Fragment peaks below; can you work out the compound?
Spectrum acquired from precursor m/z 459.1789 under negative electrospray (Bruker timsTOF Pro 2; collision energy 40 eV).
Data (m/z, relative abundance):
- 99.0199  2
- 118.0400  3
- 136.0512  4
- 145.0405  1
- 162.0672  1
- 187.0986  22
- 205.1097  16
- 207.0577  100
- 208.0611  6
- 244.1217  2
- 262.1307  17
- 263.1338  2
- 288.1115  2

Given [M+HCOO]-, one obtains M = 459.1789 - 44.9982 = 414.1807 Da.
Formula: C20H23FN6O3, -2.1 ppm, RDBE 12 (one of 127 candidates at 10 ppm).
Interpretation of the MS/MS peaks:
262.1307 C12H16N5O2-, loss of C9H8FNO3
207.0577 C10H8FN2O2-, loss of C11H16N4O3
205.1097 C10H13N4O-, loss of C11H11FN2O4
187.0986 C10H11N4-, loss of C11H13FN2O5
136.0512 C6H6N3O-, loss of C15H18FN3O4
Substructures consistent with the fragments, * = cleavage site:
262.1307 *NCC(=O)N1CCN(c2ncccc2C(N)=O)CC1
207.0577 *C(=O)CNC(=O)NCc1ccc(F)cc1
205.1097 *N1CCN(c2ncccc2C(N)=O)CC1
136.0512 *N(*)c1ncccc1C(N)=O
Identified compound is 2-{4-[2-({[(4-fluorophenyl)methyl]carbamoyl}amino)acetyl]piperazin-1-yl}pyridine-3-carboxamide; C20H23FN6O3; NC(=O)c1cccnc1N1CCN(C(=O)CNC(=O)NCc2ccc(F)cc2)CC1
